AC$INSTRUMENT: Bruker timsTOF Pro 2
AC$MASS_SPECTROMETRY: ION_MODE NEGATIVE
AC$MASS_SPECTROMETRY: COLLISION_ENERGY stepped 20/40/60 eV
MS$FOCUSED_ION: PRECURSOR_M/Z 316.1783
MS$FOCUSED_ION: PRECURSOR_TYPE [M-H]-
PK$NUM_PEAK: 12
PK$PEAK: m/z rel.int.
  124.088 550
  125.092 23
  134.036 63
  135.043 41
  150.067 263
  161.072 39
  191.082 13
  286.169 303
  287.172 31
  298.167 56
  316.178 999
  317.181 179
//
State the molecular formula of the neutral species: C16H23N5O2. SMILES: Cc1c(C2OCCC2C(=O)Nc2cc(C(C)C)n[nH]2)cnn1C.
